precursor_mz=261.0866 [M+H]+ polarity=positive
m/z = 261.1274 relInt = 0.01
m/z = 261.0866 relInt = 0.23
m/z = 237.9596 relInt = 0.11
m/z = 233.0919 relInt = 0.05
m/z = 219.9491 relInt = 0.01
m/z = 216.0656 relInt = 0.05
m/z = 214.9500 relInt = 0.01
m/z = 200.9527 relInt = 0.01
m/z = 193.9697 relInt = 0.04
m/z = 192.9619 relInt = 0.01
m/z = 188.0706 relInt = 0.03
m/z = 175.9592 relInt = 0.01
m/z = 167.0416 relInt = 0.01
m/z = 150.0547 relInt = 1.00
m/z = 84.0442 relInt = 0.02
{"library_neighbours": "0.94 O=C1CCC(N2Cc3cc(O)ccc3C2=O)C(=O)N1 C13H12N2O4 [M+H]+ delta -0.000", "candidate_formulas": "C13H12N2O4 (-1.5 ppm), C8H13ClN6O2 (+1.8 ppm), C8H12F4N2O3 (+3.5 ppm), C14H13FN2S (+3.8 ppm); 10 CHNOPSFCl formulas within 5 ppm", "formula": "C13H12N2O4", "instrument": "Orbitrap ID-X", "collision_energy": "15% (normalized)"}
